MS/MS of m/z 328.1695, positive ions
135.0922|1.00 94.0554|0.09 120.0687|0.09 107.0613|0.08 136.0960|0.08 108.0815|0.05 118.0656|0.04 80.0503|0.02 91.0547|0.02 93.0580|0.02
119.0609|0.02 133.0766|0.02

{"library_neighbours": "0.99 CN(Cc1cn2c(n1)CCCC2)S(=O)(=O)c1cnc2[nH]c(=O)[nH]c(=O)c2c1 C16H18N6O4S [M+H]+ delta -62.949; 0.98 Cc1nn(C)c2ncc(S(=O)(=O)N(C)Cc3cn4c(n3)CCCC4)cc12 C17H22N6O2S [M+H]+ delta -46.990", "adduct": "[M+H]+", "neutral_mass": "327.1617", "formula": "C15H25N3O3S", "fragments": "135.0922 C8H11N2+; 120.0687 C7H8N2+; 107.0613 C6H7N2+", "groups": "sulfonamide, imidazole", "smiles": "CN(Cc1cn2c(n1)CCCC2)S(=O)(=O)CCC1CCCO1", "instrument": "Bruker timsTOF Pro 2", "collision_energy": "60 eV", "ccs": "180.2"}
